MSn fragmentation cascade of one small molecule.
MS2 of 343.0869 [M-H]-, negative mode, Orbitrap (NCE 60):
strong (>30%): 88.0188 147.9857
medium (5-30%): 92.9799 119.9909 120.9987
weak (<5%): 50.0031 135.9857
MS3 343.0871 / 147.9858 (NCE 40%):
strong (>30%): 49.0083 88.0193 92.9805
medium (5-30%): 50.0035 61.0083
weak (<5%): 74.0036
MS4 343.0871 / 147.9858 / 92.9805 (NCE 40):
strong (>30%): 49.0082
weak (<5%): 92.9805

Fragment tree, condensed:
C16H15N4O3S-, minus C9H13N3O2 gives C7H2NOS-, minus C2HNO gives C5HS-
- So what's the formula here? C16H16N4O3S
- Structure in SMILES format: C(c1ccnn1C)N(C(=O)c1cc2scc(C(=O)O)c2[nH]1)C1CC1
